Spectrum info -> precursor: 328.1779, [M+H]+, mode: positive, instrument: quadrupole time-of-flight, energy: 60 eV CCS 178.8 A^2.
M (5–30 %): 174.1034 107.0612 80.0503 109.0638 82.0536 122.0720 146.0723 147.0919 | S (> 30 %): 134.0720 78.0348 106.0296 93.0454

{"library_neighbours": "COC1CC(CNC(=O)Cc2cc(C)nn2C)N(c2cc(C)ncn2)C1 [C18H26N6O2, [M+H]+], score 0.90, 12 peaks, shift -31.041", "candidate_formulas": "C17H21N5O2 (+3.4 ppm), C13H26FNO7 (+4.0 ppm), C14H25ClF3N3 (+5.2 ppm), C12H19F2N9 (-7.7 ppm), C10H26FN7S2 (+9.5 ppm); 28 CHNOPSFCl formulas within 10 ppm", "formula": "C17H21N5O2", "precursor_ion": "C17H22N5O2+", "fragments": "174.1034 C10H12N3+, 134.0720 C7H8N3+, 122.0720 C6H8N3+, 107.0612 C6H7N2+, 106.0296 C6H4NO+, 93.0454 C5H5N2+, 80.0503 C5H6N+, 78.0348 C5H4N+", "groups": "amide, methoxy, pyridine, pyrrolidine, pyrimidine", "smiles": "n1cnc(C)cc1N1CC(OC)CC1CNC(=O)c1cccnc1"}
